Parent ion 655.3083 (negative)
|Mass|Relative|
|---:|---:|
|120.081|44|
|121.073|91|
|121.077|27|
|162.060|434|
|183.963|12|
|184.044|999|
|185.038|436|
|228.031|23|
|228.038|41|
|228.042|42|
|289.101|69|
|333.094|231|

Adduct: [2M-H]-
Formula: C14H24N4O3S
Rdbe: 5
Smiles: c1(NC(=O)N2CCS(=O)(=O)CC(C)C2)cn(C)nc1C(C)C
Instrument: Bruker timsTOF Pro 2
Collision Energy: 60 eV
Ccs: 247.9
